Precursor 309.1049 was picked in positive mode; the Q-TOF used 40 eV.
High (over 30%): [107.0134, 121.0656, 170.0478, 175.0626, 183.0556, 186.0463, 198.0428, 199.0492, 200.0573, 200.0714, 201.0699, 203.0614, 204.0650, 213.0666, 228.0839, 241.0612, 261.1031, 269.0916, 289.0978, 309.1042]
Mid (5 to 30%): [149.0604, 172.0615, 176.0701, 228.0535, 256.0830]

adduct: [M+H]+
formula: C15H14F2N2O3
groups: benzene ring
smiles: c12ccc(-c3ccc(=O)n(CC(F)F)n3)cc1OCCCO2
name: 2-(2,2-difluoroethyl)-6-(3,4-dihydro-2H-1,5-benzodioxepin-7-yl)-2,3-dihydropyridazin-3-one
